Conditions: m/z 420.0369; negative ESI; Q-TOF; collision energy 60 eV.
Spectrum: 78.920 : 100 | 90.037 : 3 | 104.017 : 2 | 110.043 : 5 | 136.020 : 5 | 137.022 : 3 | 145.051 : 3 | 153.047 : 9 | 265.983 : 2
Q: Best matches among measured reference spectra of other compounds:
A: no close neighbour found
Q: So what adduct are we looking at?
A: [M-H]-
Q: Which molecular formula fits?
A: C18H17BrFN3O3
Q: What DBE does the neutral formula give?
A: 11
Q: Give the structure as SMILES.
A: Cc1ccc(Br)cc1C(=O)N(C)CC(=O)Nc1ccc(F)c(C(N)=O)c1
